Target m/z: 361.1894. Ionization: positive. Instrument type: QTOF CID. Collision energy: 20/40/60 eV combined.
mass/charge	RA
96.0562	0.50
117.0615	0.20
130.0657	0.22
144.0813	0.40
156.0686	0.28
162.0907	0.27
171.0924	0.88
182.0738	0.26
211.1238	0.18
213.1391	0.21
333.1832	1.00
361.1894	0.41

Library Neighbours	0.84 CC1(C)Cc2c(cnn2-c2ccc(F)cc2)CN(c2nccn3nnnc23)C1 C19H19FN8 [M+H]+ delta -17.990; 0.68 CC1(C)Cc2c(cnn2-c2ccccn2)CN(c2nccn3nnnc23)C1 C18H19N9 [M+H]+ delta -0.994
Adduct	[M+H]+
Neutral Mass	360.1811
Formula	C19H20N8
Fragments	213.1391 C14H17N2+; 211.1238 C14H15N2+; 182.0738 C11H8N3+; 171.0924 C11H11N2+; 156.0686 C10H8N2+; 130.0657 C9H8N+
Groups	benzene ring, pyrazole
Smiles	CC1(C)Cc2c(cnn2-c2ccccc2)CN(c2nccn3nnnc23)C1
